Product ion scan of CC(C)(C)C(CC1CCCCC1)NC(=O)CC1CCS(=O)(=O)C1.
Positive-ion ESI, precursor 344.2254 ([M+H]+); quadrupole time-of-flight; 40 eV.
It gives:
69.070 20 C5H9+
71.085 5 C5H11+
83.085 14 C6H11+
85.101 6 C6H13+
97.102 41 C7H13+
111.117 17 C8H15+
133.032 36 C5H9O2S+
161.027 100 C6H9O3S+
